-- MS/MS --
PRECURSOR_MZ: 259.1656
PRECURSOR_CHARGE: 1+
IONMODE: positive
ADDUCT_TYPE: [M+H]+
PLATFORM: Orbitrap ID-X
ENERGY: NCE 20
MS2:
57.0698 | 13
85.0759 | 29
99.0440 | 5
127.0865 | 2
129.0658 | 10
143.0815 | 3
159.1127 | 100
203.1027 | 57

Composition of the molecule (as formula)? C12H22N2O4
Interpreted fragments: 203.1027 C8H15N2O4+; 159.1127 C7H15N2O2+; 85.0759 C4H9N2+
Which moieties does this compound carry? ester, methoxy, secondary amine, carbamate, piperazine
Proposed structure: COC(=O)CC1CN(C(=O)OC(C)(C)C)CCN1
